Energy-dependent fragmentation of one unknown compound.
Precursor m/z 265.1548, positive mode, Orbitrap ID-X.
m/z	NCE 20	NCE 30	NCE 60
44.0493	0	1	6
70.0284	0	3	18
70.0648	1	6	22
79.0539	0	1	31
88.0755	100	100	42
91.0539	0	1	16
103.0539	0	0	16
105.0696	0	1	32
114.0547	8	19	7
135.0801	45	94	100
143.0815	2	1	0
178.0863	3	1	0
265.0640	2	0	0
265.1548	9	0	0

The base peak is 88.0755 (C4H10NO+) when the collision energy is low and 135.0801 (C9H11O+) when it is high.
What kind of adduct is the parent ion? [M+H]+. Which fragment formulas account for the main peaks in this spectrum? 135.0801 C9H11O+; 114.0547 C5H8NO2+; 105.0696 C8H9+; 103.0539 C8H7+; 91.0539 C7H7+; 88.0755 C4H10NO+; 79.0539 C6H7+; 70.0648 C4H8N+. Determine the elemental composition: C14H20N2O3. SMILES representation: COc1cc(C)cc(CNC(=O)N2CCOCC2)c1.
